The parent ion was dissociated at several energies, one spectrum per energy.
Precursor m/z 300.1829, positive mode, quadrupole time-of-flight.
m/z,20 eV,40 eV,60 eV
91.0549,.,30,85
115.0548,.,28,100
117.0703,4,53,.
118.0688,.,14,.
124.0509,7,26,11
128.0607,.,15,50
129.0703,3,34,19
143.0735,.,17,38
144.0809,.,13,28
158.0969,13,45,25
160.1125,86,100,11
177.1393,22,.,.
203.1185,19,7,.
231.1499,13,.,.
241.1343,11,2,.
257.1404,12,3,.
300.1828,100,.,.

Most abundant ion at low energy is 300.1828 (C16H22N5O+); at high energy it is 115.0548 (C9H7+).
1. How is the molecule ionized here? [M+H]+
2. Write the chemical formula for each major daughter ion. 257.1404 C14H17N4O+, 203.1185 C12H15N2O+, 177.1393 C11H17N2+, 160.1125 C11H14N+, 158.0969 C11H12N+, 144.0809 C10H10N+, 143.0735 C10H9N+, 129.0703 C10H9+
3. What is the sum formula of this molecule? C16H21N5O
4. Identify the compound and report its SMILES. O=C(Cc1cnnn1C)NC1CCN(C)C1c1ccccc1
